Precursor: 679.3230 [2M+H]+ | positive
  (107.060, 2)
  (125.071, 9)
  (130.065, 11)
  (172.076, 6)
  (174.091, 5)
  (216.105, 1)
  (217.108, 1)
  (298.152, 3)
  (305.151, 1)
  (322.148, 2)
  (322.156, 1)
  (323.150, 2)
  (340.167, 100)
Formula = C19H21N3O3
Fragments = 340.167 C19H22N3O3+; 174.091 C11H12NO+; 172.076 C11H10NO+; 130.065 C9H8N+; 125.071 C6H9N2O+
Smiles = CC(=O)N1CC(CCC(=O)Nc2cnccc2CO)c2ccccc21
Name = 3-(1-acetyl-2,3-dihydro-1H-indol-3-yl)-N-[4-(hydroxymethyl)pyridin-3-yl]propanamide
Instrument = Bruker timsTOF Pro 2
Collision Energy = stepped 20/40/60 eV
Ccs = 241.9
